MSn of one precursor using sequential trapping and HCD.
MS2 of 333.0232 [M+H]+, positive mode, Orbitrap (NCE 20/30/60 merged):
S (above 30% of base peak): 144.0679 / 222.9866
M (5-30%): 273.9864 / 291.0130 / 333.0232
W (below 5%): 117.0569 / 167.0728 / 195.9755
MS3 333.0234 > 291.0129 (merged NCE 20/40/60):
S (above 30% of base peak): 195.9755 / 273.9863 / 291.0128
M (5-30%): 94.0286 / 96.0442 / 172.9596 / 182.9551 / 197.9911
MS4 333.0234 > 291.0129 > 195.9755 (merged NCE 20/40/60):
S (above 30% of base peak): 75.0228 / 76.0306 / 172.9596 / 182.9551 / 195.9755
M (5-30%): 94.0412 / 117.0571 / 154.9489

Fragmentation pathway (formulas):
C15H14BrN2O2+ -(C2H2O)-> C13H12BrN2O+ -(C5H5NO)-> C8H7BrN+
{"formula": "C15H13BrN2O2", "smiles": "CC(=O)N1N=C(c2ccc(Br)cc2)CC1c1ccco1"}
